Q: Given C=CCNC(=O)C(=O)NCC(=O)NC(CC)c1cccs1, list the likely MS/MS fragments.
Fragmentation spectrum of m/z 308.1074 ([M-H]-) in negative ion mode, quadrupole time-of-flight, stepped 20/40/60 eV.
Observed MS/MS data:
Low [up to 5%]: m/z 163.0866
Mid [5 to 30%]: m/z 113.0722 [C5H9N2O-] / 141.0669 [C6H9N2O2-] / 225.0714 [C10H13N2O2S-]
High [over 30%]: m/z 82.9960 [C4H3S-] / 197.0752 [C9H13N2OS-] / 223.0548 [C10H11N2O2S-] / 308.1082 [C14H18N3O3S-]
